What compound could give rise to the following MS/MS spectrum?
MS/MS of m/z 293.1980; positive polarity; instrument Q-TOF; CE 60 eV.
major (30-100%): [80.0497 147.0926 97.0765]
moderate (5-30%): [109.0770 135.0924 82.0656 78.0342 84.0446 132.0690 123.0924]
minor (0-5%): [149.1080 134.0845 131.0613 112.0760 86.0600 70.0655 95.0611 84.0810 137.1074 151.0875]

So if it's [M+H]+, the molecule itself is 293.1980 - 1.0073 = 292.1907 Da.
There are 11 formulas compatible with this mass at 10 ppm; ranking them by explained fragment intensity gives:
C15H24N4O2 +2.7 ppm, 98%
C8H21FN10O +8.0 ppm, 89%
C10H22F2N8 -9.7 ppm, 71%
C8H24N10S +0.4 ppm, 67%
Best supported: C15H24N4O2, mass error +2.7 ppm, RDBE 6.
Fragments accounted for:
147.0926 C9H11N2+, loss of C6H14N2O2
135.0924 C8H11N2+, loss of C7H14N2O2
109.0770 C6H9N2+, loss of C9H16N2O2
97.0765 C5H9N2+, loss of C10H16N2O2
82.0656 C5H8N+, loss of C10H17N3O2
80.0497 C5H6N+, loss of C10H19N3O2
78.0342 C5H4N+, loss of C10H21N3O2
Substructures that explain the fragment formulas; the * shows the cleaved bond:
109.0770 *C(*)c1nc(C)c(C)[nH]1
97.0765 *c1nc(C)c(C)[nH]1
Final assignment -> N-cyclopropyl-2-[(2S,4R)-2-(4,5-dimethyl-1H-imidazol-2-yl)-4-methoxypyrrolidin-1-yl]acetamide, C15H24N4O2, COC1CC(c2nc(C)c(C)[nH]2)N(CC(=O)NC2CC2)C1
